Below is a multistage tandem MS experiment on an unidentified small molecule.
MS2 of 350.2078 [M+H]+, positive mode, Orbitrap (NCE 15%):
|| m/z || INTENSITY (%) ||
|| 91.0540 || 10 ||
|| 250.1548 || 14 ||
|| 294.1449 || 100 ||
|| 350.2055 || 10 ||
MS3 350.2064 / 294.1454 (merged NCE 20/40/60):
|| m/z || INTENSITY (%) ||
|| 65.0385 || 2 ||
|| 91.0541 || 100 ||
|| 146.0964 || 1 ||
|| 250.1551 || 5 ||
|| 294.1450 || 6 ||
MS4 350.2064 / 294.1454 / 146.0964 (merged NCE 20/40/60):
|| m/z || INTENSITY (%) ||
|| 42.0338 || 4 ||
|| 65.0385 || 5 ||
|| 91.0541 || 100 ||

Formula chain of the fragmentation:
C18H28N3O4+, minus C4H8 gives C14H20N3O4+, minus C4H8N2O4 gives C10H12N+
What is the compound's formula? C18H27N3O4. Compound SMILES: CC(C)(C)OC(=O)N1CCC(NC(=O)OCc2ccccc2)C(N)C1.
